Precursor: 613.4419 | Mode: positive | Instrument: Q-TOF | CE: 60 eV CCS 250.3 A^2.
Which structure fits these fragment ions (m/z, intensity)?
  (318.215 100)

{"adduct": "[2M+Na]+", "formula": "C16H29N3O2", "fragments": "318.215 C16H29N3NaO2+"}
